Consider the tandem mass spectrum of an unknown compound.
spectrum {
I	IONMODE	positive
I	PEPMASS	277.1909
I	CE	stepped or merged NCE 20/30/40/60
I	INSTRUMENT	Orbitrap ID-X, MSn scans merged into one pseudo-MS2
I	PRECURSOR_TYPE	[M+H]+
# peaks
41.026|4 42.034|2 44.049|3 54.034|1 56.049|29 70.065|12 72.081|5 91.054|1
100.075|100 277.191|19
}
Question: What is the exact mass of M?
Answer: 276.1838
Question: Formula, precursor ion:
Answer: C16H25N2O2+
Question: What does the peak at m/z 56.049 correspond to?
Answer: C3H6N+
Question: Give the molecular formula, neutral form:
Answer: C16H24N2O2
Question: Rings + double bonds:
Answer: 6
Question: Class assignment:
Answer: Organoheterocyclic compounds > Indoles and derivatives
Question: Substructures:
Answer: ketone; tertiary amine; morpholine
Question: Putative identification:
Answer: Molindone
Question: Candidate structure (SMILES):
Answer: C1CC(CN2CCOCC2)C(=O)c2c1[nH]c(C)c2CC
